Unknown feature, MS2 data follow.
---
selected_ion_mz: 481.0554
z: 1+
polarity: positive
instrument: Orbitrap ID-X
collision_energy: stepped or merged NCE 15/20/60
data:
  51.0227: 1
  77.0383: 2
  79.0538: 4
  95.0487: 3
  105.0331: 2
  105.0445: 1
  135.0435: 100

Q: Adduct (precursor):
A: [M+H]+
Q: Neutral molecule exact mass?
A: 480.0483
Q: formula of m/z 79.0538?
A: C6H7+
Q: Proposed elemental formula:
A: C20H20N2O6S3
Q: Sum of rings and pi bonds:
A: 12
Q: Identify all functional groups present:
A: sulfone; benzene ring; thiazole
Q: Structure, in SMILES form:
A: CCS(=O)(=O)c1nc(S(=O)(=O)c2ccc(C)cc2)c(NCc2ccc3c(c2)OCO3)s1
